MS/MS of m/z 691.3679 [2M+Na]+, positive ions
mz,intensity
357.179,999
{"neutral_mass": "334.1893", "formula": "C18H26N2O4", "fragments": "357.179 C18H26N2NaO4+", "smiles": "CC=Cc1ccc(OCC(=O)N2CCN(CCO)CC2)c(OC)c1", "instrument": "Bruker timsTOF Pro 2", "collision_energy": "40 eV", "ccs": "283.2"}
